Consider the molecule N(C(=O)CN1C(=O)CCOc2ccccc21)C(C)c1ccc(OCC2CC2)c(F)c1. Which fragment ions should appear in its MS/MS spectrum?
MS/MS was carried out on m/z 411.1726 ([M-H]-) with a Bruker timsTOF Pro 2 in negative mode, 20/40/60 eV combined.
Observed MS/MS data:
411.1729=100%
357.1604=3%
304.1365=4%
262.1251=26%
192.0465=22%
176.0719=8%
152.0518=11%
148.0757=4%
148.0399=6%
136.0201=3%
120.0449=9%
118.0294=5%
107.0379=5%
Ion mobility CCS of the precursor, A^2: 202.6
